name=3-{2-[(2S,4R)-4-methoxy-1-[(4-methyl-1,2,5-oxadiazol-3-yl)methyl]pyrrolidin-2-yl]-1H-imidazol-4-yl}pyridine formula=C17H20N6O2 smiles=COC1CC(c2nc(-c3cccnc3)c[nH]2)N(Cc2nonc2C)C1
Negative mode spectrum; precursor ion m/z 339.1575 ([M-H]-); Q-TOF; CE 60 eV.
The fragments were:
strong (>30%): 170.0721 [C10H8N3-] 196.0876 [C12H10N3-]
medium (5-30%): 83.0244 [C3H3N2O-] 144.0558 [C8H6N3-] 169.0520 [C9H5N4-] 182.0728 [C11H8N3-] 183.0785 184.0886 [C11H10N3-] 194.0727 [C12H8N3-] 195.0670 198.0686 [C11H8N3O-] 221.0837 [C13H9N4-]
CCS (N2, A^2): 181.3
